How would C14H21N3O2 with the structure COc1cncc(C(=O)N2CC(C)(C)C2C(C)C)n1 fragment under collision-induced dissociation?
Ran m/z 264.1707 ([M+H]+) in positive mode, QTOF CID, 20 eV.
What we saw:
109.040;0.24,
111.117;0.11,
127.051;0.02,
137.035;0.54,
154.062;0.21,
155.046;0.05,
166.062;1.00,
190.098;0.05,
208.109;0.11,
264.172;0.31
